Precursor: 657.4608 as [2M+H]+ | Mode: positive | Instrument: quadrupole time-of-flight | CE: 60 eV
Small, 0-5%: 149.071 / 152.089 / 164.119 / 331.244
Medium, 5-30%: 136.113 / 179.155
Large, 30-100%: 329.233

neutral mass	328.2263
precursor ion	C38H57N8O2+
fragments	329.233 C19H29N4O+, 179.155 C11H19N2+, 136.113 C9H14N+
formula	C19H28N4O
rdbe	8
groups	amide; tertiary amine; pyrrolidine; pyrazole
smiles	CN1CC23CCCCC2(C1)CN(C(=O)c1cc(C2(C)CC2)n[nH]1)C3
